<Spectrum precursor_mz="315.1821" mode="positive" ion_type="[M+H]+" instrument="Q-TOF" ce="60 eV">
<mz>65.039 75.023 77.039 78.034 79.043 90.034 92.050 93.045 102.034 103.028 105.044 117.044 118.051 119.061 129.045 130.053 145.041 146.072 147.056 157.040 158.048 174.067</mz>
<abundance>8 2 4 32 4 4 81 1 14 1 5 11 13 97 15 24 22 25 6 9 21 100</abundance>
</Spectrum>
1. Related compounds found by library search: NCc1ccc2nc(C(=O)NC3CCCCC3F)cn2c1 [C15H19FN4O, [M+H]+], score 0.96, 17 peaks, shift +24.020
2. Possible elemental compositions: C17H22N4O2 (+1.7 ppm), C14H23FN4O3 (-1.9 ppm), C13H27FO7 (+2.4 ppm); 28 CHNOPSFCl formulas within 10 ppm
3. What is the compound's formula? C17H22N4O2
4. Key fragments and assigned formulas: 174.067 C9H8N3O+, 158.048 C9H6N2O+, 146.072 C8H8N3+, 145.041 C8H5N2O+, 130.053 C8H6N2+, 119.061 C7H7N2+, 92.050 C6H6N+, 78.034 C5H4N+
5. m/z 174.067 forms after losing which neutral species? C8H15NO
6. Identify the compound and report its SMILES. NCc1ccc2nc(C(=O)N3CCC(C4(O)CC4)CC3)cn2c1
